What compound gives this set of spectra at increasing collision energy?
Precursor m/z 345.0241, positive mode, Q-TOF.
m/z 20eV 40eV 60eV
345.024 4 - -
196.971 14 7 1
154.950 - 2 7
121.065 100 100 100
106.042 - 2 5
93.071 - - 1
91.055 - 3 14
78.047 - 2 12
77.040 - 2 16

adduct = [M+H]+
fragments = 196.971 C7H6BrN2+; 121.065 C8H9O+; 91.055 C7H7+; 78.047 C6H6+; 77.040 C6H5+
formula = C16H13BrN2O2
name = 3-(4-bromophenyl)-5-[(4-methoxyphenyl)methyl]-1,2,4-oxadiazole
smiles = COc1ccc(Cc2nc(-c3ccc(Br)cc3)no2)cc1
